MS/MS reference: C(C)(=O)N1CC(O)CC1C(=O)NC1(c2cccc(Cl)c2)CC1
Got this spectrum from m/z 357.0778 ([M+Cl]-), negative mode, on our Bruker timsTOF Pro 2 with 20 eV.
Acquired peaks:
S (30-100%) | 321.1009 [C16H18ClN2O3-]
M (5-30%) | 261.0799 [C14H14ClN2O-] 279.0893 [C14H16ClN2O2-]
Ion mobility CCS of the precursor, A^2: 261.7
